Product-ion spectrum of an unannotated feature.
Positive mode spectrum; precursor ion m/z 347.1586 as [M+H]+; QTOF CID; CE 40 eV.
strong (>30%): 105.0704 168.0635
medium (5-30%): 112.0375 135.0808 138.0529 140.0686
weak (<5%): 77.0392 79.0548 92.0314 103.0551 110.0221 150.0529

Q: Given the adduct [M+H]+, what is the neutral mass? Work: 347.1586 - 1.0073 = 346.1513 Da.
For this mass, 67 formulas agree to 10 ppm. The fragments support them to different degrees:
C16H21F3N2O3 +2.6 ppm, 100%
C14H18N8O3 +3.3 ppm, 100%
C14H18F4N6 -4.6 ppm, 100%
Both C16H21F3N2O3 and C14H18N8O3 annotate the same product ions, yet the formula is C16H21F3N2O3 (+2.6 ppm, RDBE 6).
Explained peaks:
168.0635 C6H9F3NO+, loss of C10H13NO2
140.0686 C5H9F3N+, loss of C11H13NO3
138.0529 C5H7F3N+, loss of C11H15NO3
135.0808 C9H11O+, loss of C7H11F3N2O2
112.0375 C3H5F3N+, loss of C13H17NO3
105.0704 C8H9+, loss of C8H13F3N2O3
Everything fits N-[(2-methoxy-3-methylphenyl)methyl]-4-(2,2,2-trifluoroethyl)morpholine-3-carboxamide, C16H21F3N2O3, SMILES COc1c(C)cccc1CNC(=O)C1COCCN1CC(F)(F)F.
